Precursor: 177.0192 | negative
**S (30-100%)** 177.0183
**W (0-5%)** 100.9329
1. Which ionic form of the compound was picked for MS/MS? [M-H]-
2. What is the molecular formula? C9H6O4
3. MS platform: Orbitrap ID-X
4. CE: NCE 20%
